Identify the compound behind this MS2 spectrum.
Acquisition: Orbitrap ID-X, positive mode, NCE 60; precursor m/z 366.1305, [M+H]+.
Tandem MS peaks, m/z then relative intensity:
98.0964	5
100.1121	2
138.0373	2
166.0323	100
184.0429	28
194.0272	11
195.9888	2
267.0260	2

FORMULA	C17H23N3O2S2
SMILES	Cc1sc2nc(SCC(=O)N3CCCCCC3)n(C)c(=O)c2c1C
